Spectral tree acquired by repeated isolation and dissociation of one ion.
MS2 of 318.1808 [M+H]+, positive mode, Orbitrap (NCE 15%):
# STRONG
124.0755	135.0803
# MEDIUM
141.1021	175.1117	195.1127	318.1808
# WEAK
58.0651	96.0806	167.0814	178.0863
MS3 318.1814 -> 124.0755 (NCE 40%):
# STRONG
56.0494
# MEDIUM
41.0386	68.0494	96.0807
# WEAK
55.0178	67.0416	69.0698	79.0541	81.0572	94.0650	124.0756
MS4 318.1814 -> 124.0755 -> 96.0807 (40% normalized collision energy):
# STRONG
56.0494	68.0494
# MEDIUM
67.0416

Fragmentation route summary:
C17H24N3O3+ -(C10H14N2O2)-> C7H10NO+ -(CO)-> C6H10N+
Question: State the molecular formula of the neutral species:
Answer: C17H23N3O3
Question: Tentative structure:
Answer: COc1cc(C)cc(CNC(=O)NC2CC(=O)N(C3CC3)C2)c1
